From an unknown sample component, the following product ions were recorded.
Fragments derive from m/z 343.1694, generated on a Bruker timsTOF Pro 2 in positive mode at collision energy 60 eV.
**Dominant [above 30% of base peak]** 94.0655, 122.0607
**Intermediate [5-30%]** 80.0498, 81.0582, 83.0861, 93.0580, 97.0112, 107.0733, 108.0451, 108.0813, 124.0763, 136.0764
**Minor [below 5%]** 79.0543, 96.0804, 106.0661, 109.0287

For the [M+H]+ case the neutral comes to 343.1694 - 1.0073 = 342.1621 Da.
Of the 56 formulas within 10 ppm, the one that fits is C16H26N2O4S (+2.3 ppm, RDBE 5).
Sub-formulas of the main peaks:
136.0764 C8H10NO+, loss of C8H17NO3S
122.0607 C7H8NO+, loss of C9H19NO3S
108.0813 C7H10N+, loss of C9H17NO4S
108.0451 C6H6NO+, loss of C10H21NO3S
94.0655 C6H8N+, loss of C10H19NO4S
83.0861 C6H11+, loss of C10H16N2O4S
80.0498 C5H6N+, loss of C11H21NO4S
Annotation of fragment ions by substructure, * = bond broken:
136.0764 *N(*)C(=O)CC(C)(C)C1CC1
83.0861 *C(C)(C)C1CC1
Record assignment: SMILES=CNC(=O)C1CCS(=O)(=O)C12CN(C(=O)CC(C)(C)C1CC1)C2; formula=C16H26N2O4S
